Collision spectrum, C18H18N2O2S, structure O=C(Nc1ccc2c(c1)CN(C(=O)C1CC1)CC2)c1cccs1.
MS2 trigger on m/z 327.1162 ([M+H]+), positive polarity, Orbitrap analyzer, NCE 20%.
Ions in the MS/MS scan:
minor, below 5%	69.0333 [C4H5O+]; 110.9899 [C5H3OS+]; 257.0738 [C14H13N2OS+]
intermediate, 5-30%	259.0894 [C14H15N2OS+]; 285.0690 [C15H13N2O2S+]
dominant, above 30% of base peak	327.1155 [C18H19N2O2S+]
